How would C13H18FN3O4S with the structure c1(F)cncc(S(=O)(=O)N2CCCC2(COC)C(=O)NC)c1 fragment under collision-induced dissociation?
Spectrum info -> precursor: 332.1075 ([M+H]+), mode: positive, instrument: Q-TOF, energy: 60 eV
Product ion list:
# above 30% of base peak
80.0505 82.0661 96.0250 98.0606 114.0918
# 5-30%
68.0507 76.0194 112.0762
Collision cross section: 167.9
